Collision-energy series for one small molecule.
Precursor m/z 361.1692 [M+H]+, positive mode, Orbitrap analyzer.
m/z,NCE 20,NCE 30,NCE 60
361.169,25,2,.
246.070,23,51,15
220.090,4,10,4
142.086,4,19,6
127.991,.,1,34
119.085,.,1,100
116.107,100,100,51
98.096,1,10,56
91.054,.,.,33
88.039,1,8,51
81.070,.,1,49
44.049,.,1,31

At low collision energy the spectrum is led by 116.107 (C6H14NO+); at high energy, 119.085 (C9H11+) takes over.
formula: C18H24N4O2S
smiles: CC(C)(c1ccccc1)c1nnc(NC(=O)N2CCCC(CO)C2)s1
